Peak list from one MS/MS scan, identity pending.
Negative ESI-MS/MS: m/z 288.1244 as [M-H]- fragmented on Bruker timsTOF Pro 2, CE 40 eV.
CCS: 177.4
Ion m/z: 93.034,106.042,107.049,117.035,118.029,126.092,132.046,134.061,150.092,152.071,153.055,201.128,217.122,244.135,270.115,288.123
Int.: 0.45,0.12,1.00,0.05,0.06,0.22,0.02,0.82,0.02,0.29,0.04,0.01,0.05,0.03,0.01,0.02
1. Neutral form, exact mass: 289.1314
2. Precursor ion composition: C16H18NO4-
3. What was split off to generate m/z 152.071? C8H8O2
4. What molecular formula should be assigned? C16H19NO4
5. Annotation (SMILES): O=C(O)C1CCCC(C(=O)NC2COc3ccccc32)C1
